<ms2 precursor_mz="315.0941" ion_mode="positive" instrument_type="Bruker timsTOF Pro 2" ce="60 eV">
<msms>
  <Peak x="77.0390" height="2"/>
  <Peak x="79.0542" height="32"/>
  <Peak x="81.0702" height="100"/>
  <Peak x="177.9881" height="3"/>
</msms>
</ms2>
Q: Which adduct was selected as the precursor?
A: [M+Na]+
Q: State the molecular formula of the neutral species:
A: C12H15F3N2O3
Q: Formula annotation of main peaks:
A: 81.0702 C6H9+; 79.0542 C6H7+
Q: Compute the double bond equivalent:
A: 5
Q: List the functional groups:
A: amide; trifluoromethyl
Q: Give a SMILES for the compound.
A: CC1(C)CCC(CNC(=O)c2ncoc2C(F)(F)F)O1
